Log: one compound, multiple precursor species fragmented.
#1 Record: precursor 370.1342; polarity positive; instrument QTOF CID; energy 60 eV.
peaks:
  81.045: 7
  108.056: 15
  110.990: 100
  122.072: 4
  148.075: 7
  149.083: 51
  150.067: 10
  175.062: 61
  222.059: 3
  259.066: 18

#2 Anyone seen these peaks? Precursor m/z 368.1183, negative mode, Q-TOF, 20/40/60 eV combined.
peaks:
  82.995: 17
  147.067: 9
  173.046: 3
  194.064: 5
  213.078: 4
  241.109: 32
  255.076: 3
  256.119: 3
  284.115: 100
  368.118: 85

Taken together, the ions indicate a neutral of 369.1269 from 370.1342 as [M+H]+; 369.1256 from 368.1183 as [M-H]-.
formula	C18H19N5O2S
fragments	from the [M+H]+ precursor, 222.059 C11H12NO2S+, 175.062 C8H7N4O+, 149.083 C7H9N4+, 110.990 C5H3OS+
smiles	Cc1nc2ccc(NC(=O)C3CCCCN3C(=O)c3cccs3)cn2n1
